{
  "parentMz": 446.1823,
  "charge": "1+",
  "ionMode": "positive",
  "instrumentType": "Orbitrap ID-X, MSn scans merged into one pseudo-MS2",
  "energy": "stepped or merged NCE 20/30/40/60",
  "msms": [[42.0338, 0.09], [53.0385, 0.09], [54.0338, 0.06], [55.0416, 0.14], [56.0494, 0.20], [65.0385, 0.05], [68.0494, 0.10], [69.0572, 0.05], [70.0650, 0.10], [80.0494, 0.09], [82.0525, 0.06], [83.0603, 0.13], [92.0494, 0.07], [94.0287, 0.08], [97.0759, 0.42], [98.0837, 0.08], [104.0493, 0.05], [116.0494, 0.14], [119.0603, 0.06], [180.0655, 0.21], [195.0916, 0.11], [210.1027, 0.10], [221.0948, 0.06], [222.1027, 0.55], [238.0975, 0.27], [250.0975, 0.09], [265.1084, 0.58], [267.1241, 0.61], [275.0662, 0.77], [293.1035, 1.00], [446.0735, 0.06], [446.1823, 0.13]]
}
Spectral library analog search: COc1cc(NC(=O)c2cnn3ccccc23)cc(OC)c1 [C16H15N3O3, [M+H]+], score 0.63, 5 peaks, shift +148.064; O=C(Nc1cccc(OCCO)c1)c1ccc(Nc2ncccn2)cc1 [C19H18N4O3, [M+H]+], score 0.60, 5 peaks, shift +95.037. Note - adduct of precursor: [M+H]+. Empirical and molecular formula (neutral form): C24H23N5O4. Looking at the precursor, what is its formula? C24H24N5O4+. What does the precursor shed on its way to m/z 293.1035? C8H11NO2. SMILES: COc1cc(NC(=O)N2CCc3c(nc4cc(-c5ccccc5)[nH]n4c3=O)C2)cc(OC)c1.
